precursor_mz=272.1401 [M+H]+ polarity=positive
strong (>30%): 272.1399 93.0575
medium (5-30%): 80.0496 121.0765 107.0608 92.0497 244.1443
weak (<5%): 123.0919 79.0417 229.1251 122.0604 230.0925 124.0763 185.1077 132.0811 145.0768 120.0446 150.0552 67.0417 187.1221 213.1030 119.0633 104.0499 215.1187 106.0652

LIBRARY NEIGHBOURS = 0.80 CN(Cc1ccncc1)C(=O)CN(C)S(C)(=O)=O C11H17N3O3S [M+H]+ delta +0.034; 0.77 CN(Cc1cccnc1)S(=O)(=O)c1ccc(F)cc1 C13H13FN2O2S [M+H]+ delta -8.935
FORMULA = C15H17N3O2
NEUTRAL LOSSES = CO (carbon monoxide) to 244.1443
SMILES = CN(Cc1ccncc1)C(=O)c1onc2c1CCCC2
INSTRUMENT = Bruker timsTOF Pro 2
COLLISION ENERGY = stepped 20/40/60 eV
CCS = 171.4
